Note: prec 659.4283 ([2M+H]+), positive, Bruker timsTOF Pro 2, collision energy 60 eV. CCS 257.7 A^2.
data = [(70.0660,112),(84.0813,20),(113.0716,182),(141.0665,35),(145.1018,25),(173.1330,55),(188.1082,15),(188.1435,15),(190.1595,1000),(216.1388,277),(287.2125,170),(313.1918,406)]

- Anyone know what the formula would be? C19H27N3O2
- Report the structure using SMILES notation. Cc1cc(C)cc(C2CCN(C(=O)C3CCCN3C(N)=O)CC2)c1
